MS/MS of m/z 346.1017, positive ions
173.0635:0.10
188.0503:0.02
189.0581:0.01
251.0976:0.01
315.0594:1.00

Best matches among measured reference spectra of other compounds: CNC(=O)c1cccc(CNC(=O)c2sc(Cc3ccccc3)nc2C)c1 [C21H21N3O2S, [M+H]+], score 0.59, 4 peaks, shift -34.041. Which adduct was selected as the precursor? [M+H]+. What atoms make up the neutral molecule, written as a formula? C17H16FN3O2S. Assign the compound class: Pyrroles / Substituted pyrroles. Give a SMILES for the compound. c1(S(=O)(=O)n2cc(CNC)cc2-c2ccccc2F)cccnc1. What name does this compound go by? Vonoprazan. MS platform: Orbitrap ID-X. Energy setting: 15% (normalized).
